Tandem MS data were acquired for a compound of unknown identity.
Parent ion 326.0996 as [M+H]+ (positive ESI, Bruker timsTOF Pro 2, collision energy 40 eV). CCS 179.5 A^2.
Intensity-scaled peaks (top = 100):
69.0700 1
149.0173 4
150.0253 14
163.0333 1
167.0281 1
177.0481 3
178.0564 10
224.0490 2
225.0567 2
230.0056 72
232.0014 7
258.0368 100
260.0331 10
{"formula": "C14H19N3O2S2", "smiles": "C1CCCC1Sc1nc2cc(S(N)(=O)=O)ccc2n1CC", "name": "2-(cyclopentylsulfanyl)-1-ethyl-1H-1,3-benzodiazole-5-sulfonamide"}
